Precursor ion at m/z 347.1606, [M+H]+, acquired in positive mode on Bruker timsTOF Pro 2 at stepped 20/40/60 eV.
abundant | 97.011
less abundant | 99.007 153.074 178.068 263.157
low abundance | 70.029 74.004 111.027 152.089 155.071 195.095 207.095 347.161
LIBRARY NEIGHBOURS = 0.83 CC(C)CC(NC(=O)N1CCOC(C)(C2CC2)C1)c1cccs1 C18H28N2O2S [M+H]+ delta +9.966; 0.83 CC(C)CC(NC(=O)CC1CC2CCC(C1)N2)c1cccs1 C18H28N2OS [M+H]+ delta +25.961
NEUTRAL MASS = 346.1527
FORMULA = C16H24F2N2O2S
SMILES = CC(C)CC(NC(=O)N1CCOC(C)(C(F)F)C1)c1cccs1
